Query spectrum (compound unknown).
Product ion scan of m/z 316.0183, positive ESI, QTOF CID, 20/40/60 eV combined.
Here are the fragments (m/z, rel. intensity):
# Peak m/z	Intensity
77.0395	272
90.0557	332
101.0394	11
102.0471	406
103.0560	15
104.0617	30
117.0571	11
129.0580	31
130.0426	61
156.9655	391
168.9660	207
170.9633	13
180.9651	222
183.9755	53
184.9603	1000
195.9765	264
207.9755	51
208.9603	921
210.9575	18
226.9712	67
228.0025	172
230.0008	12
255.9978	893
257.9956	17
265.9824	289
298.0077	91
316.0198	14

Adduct [M+H]+ -> M = 316.0183 - 1.0073 = 315.0110 Da
Allowing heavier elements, C12H14BrNO4 fits at +1.3 ppm (RDBE 6).
Here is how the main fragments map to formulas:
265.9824 C11H9BrNO2+, loss of CH6O2
255.9978 C10H11BrNO2+, loss of acetic acid (C2H4O2)
208.9603 C9H6BrO+, loss of C3H9NO3
156.9655 C6H6Br+, loss of C6H9NO4
102.0471 C8H6+, loss of C4H9BrNO4
90.0557 C3H8NO2+, loss of C9H7BrO2
77.0395 C6H5+, loss of C6H10BrNO4; phenyl
Substructure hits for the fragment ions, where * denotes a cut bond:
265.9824 *CC(=O)NC(CC(*)=O)c1cccc(Br)c1
255.9978 *C(NC(=O)COC)c1cccc(Br)c1
208.9603 *C(=O)CC(*)c1cccc(Br)c1
156.9655 *c1cccc(Br)c1
Spectrum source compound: COCC(=O)NC(CC(=O)O)c1cccc(Br)c1, C12H14BrNO4.
Caveat: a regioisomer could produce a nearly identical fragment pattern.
